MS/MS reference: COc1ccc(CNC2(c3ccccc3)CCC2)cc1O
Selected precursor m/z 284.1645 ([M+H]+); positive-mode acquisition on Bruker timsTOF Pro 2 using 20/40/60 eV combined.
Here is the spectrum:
77.0394	0.12
91.0545	0.55
94.0416	0.15
103.0549	0.41
116.0626	0.06
122.0374	0.18
129.0703	0.08
131.0862	0.66
137.0601	1.00
267.1356	0.03
Collision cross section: 251.4
